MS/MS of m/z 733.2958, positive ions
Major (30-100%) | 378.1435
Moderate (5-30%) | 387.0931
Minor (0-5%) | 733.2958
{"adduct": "[2M+Na]+", "formula": "C19H21N3O4", "instrument": "Bruker timsTOF Pro 2", "collision_energy": "20/40/60 eV combined", "ccs": "254.8"}
